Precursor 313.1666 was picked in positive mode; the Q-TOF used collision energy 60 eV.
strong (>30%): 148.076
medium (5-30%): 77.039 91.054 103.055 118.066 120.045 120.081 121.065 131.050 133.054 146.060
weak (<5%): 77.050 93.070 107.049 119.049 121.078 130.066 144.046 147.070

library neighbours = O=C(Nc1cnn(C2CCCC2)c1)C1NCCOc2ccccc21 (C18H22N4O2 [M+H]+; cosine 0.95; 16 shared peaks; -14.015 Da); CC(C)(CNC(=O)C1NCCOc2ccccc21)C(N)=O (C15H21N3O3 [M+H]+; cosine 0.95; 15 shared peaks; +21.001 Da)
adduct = [M+H]+
formula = C17H20N4O2
fragments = 148.076 C9H10NO+, 146.060 C9H8NO+, 131.050 C9H7O+, 121.065 C8H9O+, 120.045 C7H6NO+, 103.055 C8H7+, 91.054 C7H7+, 77.039 C6H5+
groups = amide; secondary amine; benzene ring; pyrazole
smiles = O=C(Nc1cnn(C2CCC2)c1)C1NCCOc2ccccc21
